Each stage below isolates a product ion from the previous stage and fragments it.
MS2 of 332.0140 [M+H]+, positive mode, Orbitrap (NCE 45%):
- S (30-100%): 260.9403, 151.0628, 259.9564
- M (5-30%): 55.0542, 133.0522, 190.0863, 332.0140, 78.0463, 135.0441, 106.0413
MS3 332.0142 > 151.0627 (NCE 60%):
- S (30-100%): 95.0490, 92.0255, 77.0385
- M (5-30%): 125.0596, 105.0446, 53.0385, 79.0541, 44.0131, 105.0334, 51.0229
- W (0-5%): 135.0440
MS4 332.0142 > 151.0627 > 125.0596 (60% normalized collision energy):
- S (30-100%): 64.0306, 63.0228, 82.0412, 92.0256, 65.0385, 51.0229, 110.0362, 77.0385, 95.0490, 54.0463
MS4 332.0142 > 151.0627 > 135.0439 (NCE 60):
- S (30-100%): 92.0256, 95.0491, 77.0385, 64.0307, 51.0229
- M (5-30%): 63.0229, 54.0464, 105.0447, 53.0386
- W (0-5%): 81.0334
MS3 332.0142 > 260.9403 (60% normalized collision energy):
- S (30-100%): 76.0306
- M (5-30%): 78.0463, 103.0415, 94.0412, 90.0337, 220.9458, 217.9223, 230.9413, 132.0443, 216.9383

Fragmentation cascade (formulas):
C12H15INO2+ -(C4H6I)-> C8H9NO2+ -(CN)-> C7H9O2+
C12H15INO2+ -(C4H6I)-> C8H9NO2+ -(H2N)-> C8H7O2+
C12H15INO2+ -(C4H9N)-> C8H6IO2+
1. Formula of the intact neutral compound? C12H14INO2
2. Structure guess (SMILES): C1(c2cccc(OC)c2I)=NC(C)(C)CO1
